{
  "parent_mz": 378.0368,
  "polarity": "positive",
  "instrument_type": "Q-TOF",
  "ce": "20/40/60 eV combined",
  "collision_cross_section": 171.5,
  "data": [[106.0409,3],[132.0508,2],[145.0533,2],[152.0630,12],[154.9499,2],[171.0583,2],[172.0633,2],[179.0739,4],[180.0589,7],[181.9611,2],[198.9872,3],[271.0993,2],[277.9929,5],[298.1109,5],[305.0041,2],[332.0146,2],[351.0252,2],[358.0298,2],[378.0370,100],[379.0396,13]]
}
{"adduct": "[M+H]+", "neutral_losses": "BrH (hydrogen bromide) to 298.1109", "formula": "C15H13BrFN5O", "smiles": "FCCn1cc(Nc2cc(Oc3ccccc3Br)ncn2)cn1", "name": "6-(2-bromophenoxy)-N-[1-(2-fluoroethyl)-1H-pyrazol-4-yl]pyrimidin-4-amine"}
